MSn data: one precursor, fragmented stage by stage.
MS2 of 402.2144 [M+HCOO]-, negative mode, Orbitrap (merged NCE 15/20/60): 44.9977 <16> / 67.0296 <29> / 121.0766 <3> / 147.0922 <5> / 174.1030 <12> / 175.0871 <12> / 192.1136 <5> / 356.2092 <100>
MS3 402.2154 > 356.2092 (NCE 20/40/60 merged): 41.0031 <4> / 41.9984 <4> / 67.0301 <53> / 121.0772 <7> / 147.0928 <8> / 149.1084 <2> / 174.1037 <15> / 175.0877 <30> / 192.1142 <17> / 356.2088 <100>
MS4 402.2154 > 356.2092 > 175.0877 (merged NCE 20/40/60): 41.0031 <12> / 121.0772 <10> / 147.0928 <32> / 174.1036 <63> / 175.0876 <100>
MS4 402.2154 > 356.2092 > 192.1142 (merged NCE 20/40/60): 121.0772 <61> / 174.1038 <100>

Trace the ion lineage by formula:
C20H28N5O4- -(CH2O2)-> C19H26N5O2- -(C9H15N3O)-> C10H11N2O-
C20H28N5O4- -(CH2O2)-> C19H26N5O2- -(C9H12N2O)-> C10H14N3O-
Formula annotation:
C19H27N5O2
Candidate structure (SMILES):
O=C(CCc1n[nH]c2c1CCCC2)NC1CC(Cn2cccn2)CC1O
